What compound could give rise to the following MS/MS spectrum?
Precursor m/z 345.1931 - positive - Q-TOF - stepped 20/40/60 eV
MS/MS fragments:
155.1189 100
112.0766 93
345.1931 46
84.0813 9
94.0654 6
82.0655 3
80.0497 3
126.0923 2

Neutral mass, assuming [M+H]+: 345.1931 - 1.0073 = 344.1858 Da.
Of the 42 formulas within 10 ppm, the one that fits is C18H24N4O3 (+2.9 ppm, RDBE 9).
Peak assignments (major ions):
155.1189 C8H15N2O+, loss of C10H10N2O2
112.0766 C6H10NO+, loss of C12H15N3O2
94.0654 C6H8N+, loss of C12H17N3O3
84.0813 C5H10N+, loss of C13H15N3O3
82.0655 C5H8N+, loss of C13H17N3O3
The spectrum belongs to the C18H24N4O3 compound COc1cc(-c2noc(CN3CC4OCCN(C)C4C3)n2)ccc1C.
